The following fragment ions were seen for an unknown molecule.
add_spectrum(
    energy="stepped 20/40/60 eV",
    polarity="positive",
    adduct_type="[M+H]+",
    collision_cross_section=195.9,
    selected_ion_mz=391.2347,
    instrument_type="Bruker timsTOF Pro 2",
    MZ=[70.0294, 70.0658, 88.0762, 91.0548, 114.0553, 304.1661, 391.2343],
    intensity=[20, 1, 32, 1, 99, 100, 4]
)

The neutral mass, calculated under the [M+H]+ assumption, is 391.2347 - 1.0073 = 390.2274 Da.
Formula: C20H30N4O4, +1.8 ppm, RDBE 8 (one of 48 candidates at 10 ppm).
Given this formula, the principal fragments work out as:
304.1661 C16H22N3O3+, loss of morpholine (C4H9NO)
114.0553 C5H8NO2+, loss of C15H23N3O2
88.0762 C4H10NO+, loss of C16H21N3O3
70.0294 C3H4NO+, loss of C17H27N3O3
Note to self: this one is CC(c1ccccc1)C(CNC(=O)N1CCOCC1)NC(=O)N1CCOCC1, C20H30N4O4.
